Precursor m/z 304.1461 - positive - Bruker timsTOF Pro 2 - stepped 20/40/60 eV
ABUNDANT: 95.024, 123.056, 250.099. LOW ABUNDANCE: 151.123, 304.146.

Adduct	[M+H]+
Formula	C16H18FN3O2
Precursor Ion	C16H19FN3O2+
Groups	amide, benzene ring, pyrazole, aryl fluoride
Smiles	CCn1cc(C(=O)Nc2ccc(F)cc2OCC2CC2)cn1
Name	N-[2-(cyclopropylmethoxy)-4-fluorophenyl]-1-ethyl-1H-pyrazole-4-carboxamide
